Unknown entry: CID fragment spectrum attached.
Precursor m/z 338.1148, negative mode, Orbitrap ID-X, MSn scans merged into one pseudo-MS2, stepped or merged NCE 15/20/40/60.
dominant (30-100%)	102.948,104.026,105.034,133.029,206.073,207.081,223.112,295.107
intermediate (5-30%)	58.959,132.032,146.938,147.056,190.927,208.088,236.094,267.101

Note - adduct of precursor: [M-H]-. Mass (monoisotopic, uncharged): 339.1219. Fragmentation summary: 295.107 C17H15N2O3-, 147.056 C8H7N2O-, 133.029 C8H5O2-, 105.034 C7H5O-. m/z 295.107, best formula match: C17H15N2O3-. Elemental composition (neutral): C18H17N3O4. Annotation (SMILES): COc1ccc(C(CC2OC(=O)c3ccccc32)=NNC(N)=O)cc1. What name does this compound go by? )(E)-)1-(4-methoxyphenyl)-2-(3-oxo-1H-2-benzofuran-1-yl)ethylidene(amino(urea.
